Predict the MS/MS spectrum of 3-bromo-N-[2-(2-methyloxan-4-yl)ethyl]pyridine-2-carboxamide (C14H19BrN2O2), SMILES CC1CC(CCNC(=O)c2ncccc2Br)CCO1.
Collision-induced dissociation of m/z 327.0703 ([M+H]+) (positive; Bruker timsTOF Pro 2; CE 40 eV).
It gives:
s > 30 %: 155.945 [C5H3BrN+] / 183.940 [C6H3BrNO+]
m 5–30 %: 109.102 [C8H13+] / 173.956 / 212.966 [C7H6BrN2O+]
w ≤ 5 %: 81.070 [C6H9+] / 200.966 [C6H6BrN2O+]
